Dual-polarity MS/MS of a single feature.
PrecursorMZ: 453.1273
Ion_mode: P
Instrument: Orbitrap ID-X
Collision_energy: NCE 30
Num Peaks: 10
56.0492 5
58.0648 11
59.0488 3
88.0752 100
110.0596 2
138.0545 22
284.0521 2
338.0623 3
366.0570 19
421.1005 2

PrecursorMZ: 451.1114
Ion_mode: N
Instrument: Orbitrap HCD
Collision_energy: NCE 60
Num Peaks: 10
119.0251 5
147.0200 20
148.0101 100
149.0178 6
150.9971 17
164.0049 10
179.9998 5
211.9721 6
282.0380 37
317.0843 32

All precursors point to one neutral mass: 452.1200 from 453.1273 as [M+H]+; 452.1187 from 451.1114 as [M-H]-.
Q: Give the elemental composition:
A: C19H24N4O5S2
Q: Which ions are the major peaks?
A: from the [M+H]+ precursor, 366.0570 C15H16N3O4S2+, 138.0545 C7H8NO2+, 88.0752 C4H10NO+, 58.0648 C3H8N+, 56.0492 C3H6N+
Q: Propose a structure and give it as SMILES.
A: COCCN1CC(C(=O)Nc2nc3ccc(S(=O)(=O)N4CCCC4)cc3s2)CC1=O
